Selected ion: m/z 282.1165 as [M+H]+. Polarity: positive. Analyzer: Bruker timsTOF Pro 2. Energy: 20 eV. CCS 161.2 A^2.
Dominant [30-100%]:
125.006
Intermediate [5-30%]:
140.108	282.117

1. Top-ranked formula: C14H19NO3S
2. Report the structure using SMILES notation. Cc1cscc1C(=O)N1CCCCC1CCC(=O)O
